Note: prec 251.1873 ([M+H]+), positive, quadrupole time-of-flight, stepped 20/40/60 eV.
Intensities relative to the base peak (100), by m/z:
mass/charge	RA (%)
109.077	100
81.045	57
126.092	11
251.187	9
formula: C13H22N4O
fragments: 126.092 C7H12NO+, 109.077 C6H9N2+, 81.045 C4H5N2+
smiles: CCn1nccc1CNC(C)CN1CCCC1=O
name: 1-(2-{[(1-ethyl-1H-pyrazol-5-yl)methyl]amino}propyl)pyrrolidin-2-one
